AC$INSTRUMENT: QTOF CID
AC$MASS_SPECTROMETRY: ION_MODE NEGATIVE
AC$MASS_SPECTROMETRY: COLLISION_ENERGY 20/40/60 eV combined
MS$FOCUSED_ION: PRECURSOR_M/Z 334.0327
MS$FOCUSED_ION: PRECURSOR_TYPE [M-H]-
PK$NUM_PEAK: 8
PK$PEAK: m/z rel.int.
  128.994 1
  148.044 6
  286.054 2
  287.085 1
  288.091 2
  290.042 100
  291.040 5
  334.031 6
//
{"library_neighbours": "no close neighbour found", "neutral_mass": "335.0394", "formula": "C13H15ClFNO4S", "neutral_losses": "CO2 (carbon dioxide) to 290.042", "smiles": "O=C(O)C1(C)CCCN(S(=O)(=O)c2cc(F)ccc2Cl)C1"}
